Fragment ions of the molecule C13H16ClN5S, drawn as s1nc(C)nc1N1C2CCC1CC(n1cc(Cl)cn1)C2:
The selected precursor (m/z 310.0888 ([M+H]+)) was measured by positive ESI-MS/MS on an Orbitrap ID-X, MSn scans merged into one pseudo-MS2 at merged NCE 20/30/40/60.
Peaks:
mz,intensity
41.0386,7
42.0338,4
43.0291,10
47.9902,6
51.0229,8
65.0384,9
67.0540,43
74.0058,9
75.0010,20
77.0385,14
91.0540,24
93.0697,35
95.0490,10
105.0445,3
116.0275,38
128.0275,5
154.0430,3
180.0590,2
208.0903,100
310.0890,81
